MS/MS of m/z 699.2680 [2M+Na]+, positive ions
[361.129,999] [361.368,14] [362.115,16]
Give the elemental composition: C17H23ClN2O3. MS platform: Bruker timsTOF Pro 2. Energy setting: 40 eV. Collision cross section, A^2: 278.2.
